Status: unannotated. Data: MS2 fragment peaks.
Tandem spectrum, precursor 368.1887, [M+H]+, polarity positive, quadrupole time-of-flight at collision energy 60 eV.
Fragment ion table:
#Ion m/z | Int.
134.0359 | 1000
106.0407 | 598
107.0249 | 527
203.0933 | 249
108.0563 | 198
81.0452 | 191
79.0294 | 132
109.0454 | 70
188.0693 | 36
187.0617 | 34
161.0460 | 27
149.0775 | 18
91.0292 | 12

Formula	C20H22FN5O
Smiles	CC(C)c1nnc2ccc(NC(=O)NC3CC(c4cccc(F)c4)C3)cn12
